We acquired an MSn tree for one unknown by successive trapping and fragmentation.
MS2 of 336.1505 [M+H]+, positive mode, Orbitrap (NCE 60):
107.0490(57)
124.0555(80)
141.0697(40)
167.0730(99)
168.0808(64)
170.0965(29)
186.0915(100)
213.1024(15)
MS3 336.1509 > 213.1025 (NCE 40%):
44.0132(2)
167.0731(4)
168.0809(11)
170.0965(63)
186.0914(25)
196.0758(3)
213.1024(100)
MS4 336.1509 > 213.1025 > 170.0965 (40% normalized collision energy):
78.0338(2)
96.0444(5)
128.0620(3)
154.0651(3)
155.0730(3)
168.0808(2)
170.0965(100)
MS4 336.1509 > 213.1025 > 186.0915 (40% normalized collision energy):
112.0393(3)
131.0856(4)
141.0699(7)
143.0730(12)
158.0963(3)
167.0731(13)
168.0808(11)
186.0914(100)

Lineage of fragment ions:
C20H19FN3O+ -(C7H6FN)-> C13H13N2O+ -(CHNO)-> C12H12N+
C20H19FN3O+ -(C7H6FN)-> C13H13N2O+ -(CHN)-> C12H12NO+
Formula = C20H18FN3O
Smiles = Cc1cccc(-c2cncc(C(=O)NC(C)c3ncccc3F)c2)c1
